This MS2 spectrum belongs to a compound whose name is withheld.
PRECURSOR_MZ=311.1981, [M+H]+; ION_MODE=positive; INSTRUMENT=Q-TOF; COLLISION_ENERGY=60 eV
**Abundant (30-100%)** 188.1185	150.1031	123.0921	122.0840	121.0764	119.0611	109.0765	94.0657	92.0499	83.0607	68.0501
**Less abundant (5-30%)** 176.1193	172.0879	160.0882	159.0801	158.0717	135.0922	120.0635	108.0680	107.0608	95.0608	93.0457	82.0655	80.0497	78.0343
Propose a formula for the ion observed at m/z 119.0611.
C7H7N2+
What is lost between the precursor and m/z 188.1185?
C6H9N3
From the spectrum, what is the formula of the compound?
C17H22N6
Ring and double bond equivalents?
10
Inferred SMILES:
Cc1cc(N2CCN(c3ccnc(C4CC4)n3)CC2)nc(C)n1
